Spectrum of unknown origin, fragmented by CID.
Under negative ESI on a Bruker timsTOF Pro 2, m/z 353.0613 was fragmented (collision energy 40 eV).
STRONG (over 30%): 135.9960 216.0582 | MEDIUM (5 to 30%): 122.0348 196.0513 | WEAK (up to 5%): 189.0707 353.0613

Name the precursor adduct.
[M-H]-
Which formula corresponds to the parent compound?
C18H12ClFN4O
Q: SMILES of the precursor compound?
Cc1cc(NC(=O)c2ccc(C#N)c(Cl)c2)nn1-c1cccc(F)c1
